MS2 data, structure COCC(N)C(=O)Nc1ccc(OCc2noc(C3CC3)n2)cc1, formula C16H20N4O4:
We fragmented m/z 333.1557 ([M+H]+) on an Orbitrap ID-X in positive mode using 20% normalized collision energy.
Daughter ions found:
74.060 (rel. 999) [C3H8NO+] 232.108 (rel. 137) [C12H14N3O2+] 164.082 (rel. 133) [C8H10N3O+] 44.049 (rel. 45) [C2H6N+]
